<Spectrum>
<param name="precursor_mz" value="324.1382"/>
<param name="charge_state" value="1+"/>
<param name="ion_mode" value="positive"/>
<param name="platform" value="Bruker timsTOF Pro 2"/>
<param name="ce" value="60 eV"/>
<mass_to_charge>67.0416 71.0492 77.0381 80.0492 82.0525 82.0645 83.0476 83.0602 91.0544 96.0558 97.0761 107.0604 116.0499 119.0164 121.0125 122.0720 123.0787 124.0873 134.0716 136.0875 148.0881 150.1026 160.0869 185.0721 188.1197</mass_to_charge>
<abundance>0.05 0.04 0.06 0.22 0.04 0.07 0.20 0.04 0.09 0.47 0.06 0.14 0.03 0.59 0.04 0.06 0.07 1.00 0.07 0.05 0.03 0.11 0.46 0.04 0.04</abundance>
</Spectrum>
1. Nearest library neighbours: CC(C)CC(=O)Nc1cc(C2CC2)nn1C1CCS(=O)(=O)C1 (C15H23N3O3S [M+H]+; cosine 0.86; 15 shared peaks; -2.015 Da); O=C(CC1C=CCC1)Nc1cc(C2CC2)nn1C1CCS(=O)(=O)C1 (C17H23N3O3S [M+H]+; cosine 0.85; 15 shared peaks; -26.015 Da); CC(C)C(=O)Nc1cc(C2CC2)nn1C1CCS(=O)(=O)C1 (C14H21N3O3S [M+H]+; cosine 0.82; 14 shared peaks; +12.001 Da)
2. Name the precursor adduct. [M+H]+
3. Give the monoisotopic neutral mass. 323.1304
4. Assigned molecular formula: C15H21N3O3S
5. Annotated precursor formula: C15H22N3O3S+
6. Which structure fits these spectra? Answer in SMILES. N(C(=O)C1CCC1)c1cc(C2CC2)nn1C1CCS(=O)(=O)C1
